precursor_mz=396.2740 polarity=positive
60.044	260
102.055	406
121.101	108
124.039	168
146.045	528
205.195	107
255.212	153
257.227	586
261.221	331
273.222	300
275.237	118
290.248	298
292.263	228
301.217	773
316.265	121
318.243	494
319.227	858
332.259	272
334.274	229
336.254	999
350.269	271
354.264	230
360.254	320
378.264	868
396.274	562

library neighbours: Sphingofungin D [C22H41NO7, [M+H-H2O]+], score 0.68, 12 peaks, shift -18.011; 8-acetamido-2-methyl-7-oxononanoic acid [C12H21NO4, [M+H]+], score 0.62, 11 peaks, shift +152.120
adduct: [M+H-2H2O]+
neutral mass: 431.2883
candidate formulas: C22H41NO7 (-1.0 ppm), C20H41ClF3N3O (-2.7 ppm), C19H41N7S2 (+3.2 ppm), C20H40F3NO5 (+4.6 ppm); 19 CHNOPSFCl formulas within 5 ppm
formula: C22H41NO7
fragments: 378.264 C22H36NO4+; 336.254 C20H34NO3+; 319.227 C20H31O3+; 301.217 C20H29O2+; 146.045 C5H8NO4+
class: Fatty Acyls / Fatty acids and conjugates
smiles: CCCCCCC(O)CCCCCCC=CC(O)C(OC(C)=O)C(O)C(N)C(=O)O
name: Fumifungin
reported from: Aspergillus fumigatus
instrument: Orbitrap ID-X
collision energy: NCE 15
